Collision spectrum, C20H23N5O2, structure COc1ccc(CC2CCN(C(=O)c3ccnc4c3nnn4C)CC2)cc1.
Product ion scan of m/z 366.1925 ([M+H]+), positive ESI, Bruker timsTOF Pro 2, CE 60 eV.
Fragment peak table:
78.035; 100% [C5H4N+] / 161.046; 63% [C7H5N4O+] / 121.066; 63% [C8H9O+] / 91.055; 13% [C7H7+] / 77.039; 7% [C6H5+] / 105.045; 7% / 133.051; 6% [C6H5N4+] / 106.048; 4% / 146.073; 3%
